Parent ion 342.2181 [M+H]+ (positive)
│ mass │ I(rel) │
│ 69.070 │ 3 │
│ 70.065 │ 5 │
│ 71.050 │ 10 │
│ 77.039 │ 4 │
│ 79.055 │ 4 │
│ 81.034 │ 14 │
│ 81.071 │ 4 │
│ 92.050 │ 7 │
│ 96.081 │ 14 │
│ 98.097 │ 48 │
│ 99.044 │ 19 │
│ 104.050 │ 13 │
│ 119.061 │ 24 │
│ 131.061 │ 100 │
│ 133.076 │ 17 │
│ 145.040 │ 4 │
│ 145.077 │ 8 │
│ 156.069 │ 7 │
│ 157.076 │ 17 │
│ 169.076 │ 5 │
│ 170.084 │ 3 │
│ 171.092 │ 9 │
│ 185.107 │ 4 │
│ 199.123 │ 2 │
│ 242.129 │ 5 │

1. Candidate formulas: C20H27N3O2 (+1.5 ppm), C12H31N5O4S (+3.4 ppm), C14H29F2N3O4 (-5.2 ppm); 29 CHNOPSFCl formulas within 10 ppm
2. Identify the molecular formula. C20H27N3O2
3. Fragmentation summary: 157.076 C10H9N2+; 131.061 C8H7N2+; 119.061 C7H7N2+; 99.044 C5H7O2+; 98.097 C6H12N+
4. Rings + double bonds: 9
5. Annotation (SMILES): CCOC1CC(C(=O)N2CCCC(Cn3cnc4ccccc43)C2)C1
6. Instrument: Bruker timsTOF Pro 2
7. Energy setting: 60 eV
8. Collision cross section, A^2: 190.4
